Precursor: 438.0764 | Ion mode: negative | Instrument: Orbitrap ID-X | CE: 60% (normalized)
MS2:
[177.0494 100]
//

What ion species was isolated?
[M-H]-
What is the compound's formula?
C19H19F2N3O3S2
Q: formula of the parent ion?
C19H18F2N3O3S2-
Write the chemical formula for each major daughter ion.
177.0494 C9H9N2S-
What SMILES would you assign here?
Cc1nn(CCNC(=O)c2ccccc2S(=O)(=O)C(F)F)c(C)c1-c1ccsc1
Exam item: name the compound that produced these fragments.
2-difluoromethanesulfonyl-N-{2-[3,5-dimethyl-4-(thiophen-3-yl)-1H-pyrazol-1-yl]ethyl}benzamide
